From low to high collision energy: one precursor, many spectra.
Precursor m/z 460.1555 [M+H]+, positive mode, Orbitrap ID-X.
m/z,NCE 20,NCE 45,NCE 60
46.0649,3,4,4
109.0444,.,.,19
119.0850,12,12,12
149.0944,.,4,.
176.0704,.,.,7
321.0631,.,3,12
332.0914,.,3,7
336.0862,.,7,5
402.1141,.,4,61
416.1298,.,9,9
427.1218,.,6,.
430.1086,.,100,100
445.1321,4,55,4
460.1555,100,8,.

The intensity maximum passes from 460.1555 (C27H23FNO5+) at low energy to 430.1086 (C25H17FNO5+) at high energy.
{"formula": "C27H22FNO5", "smiles": "COc1ccc2c(Cc3ccccc3F)c3n(c(=O)c2c1OC)CCc1cc2c(cc1-3)OCO2", "name": "KRN5"}
